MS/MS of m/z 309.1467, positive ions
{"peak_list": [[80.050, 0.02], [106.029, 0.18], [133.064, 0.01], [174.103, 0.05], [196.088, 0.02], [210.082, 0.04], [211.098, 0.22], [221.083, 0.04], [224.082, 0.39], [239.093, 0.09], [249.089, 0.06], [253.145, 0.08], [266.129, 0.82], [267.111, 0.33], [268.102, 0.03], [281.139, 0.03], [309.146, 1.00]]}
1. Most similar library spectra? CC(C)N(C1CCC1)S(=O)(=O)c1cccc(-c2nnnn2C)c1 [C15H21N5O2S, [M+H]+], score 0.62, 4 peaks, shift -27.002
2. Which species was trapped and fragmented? [M+H]+
3. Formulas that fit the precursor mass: C16H16N6O (+2.8 ppm), C12H24N2O5S (-3.8 ppm), C10H18F2N6O3 (-4.6 ppm), C7H19F3N6O4 (-8.3 ppm); 37 CHNOPSFCl formulas within 10 ppm
4. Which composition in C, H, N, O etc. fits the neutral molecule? C16H16N6O
5. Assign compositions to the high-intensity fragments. 249.089 C13H9N6+, 106.029 C6H4NO+
6. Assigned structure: CC(C)n1nnnc1-c1ccccc1NC(=O)c1ccncc1
7. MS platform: Bruker timsTOF Pro 2
8. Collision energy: 20 eV
9. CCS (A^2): 179.0
